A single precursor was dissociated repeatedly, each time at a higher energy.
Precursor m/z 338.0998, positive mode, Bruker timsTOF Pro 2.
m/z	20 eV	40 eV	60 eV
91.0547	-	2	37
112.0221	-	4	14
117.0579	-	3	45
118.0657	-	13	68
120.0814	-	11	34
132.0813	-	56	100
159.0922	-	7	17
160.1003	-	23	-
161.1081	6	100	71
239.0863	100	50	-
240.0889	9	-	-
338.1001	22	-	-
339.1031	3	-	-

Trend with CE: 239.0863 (C11H15N2O2S+) dominant early, 132.0813 (C9H10N+) dominant late.
Ion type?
[M+H]+
Dominant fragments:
239.0863 C11H15N2O2S+, 161.1081 C10H13N2+, 160.1003 C10H12N2+, 159.0922 C10H11N2+, 132.0813 C9H10N+, 120.0814 C8H10N+, 118.0657 C8H8N+, 117.0579 C8H7N+
Provide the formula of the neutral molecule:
C15H19N3O2S2
Output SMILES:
CS(=O)(=O)N1CCN(CCc2ccns2)Cc2ccccc21
